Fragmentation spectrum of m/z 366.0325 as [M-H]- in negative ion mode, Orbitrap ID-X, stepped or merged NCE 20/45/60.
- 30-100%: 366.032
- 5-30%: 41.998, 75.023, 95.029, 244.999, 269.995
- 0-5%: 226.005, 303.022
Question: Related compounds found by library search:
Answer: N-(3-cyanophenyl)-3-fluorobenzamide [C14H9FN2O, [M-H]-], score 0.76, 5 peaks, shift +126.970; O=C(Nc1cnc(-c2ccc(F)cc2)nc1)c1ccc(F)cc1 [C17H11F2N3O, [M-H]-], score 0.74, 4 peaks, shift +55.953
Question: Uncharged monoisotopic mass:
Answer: 367.0411
Question: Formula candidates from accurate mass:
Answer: C10H17ClF3N3O2S2 (-1.4 ppm), C18H7F2N3O4 (-1.9 ppm), C11H21ClF2NO2PS2 (-2.8 ppm), C20H11ClFNO3 (-3.7 ppm); 75 CHNOPSFCl formulas within 5 ppm
Question: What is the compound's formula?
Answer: C20H11ClFNO3
Question: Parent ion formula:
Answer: C20H10ClFNO3-
Question: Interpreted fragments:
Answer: 269.995 C14H5ClNO3-, 95.029 C6H4F-, 75.023 C6H3-, 41.998 CNO-
Question: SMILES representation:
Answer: O=C(Nc1ccc2c(=O)c3cccc(Cl)c3oc2c1)c1cccc(F)c1
